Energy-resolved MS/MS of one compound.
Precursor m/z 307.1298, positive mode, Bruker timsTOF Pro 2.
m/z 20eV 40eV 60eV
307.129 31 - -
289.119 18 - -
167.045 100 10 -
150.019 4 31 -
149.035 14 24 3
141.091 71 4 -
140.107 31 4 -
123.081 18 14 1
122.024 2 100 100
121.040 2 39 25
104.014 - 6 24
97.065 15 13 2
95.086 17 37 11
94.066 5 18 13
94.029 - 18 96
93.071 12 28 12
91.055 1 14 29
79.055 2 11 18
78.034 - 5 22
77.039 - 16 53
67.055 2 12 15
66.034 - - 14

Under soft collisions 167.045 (C7H7N2O3+) leads; under hard collisions 122.024 (C6H4NO2+) leads.
Adduct: [M+H]+
Fragments: 289.119 C15H17N2O4+; 167.045 C7H7N2O3+; 150.019 C7H4NO3+; 149.035 C7H5N2O2+; 141.091 C8H13O2+; 140.107 C8H14NO+; 123.081 C8H11O+; 122.024 C6H4NO2+
Formula: C15H18N2O5
Smiles: O=C(O)c1cccc(C(=O)NC2CCOC3(CCOC3)C2)n1
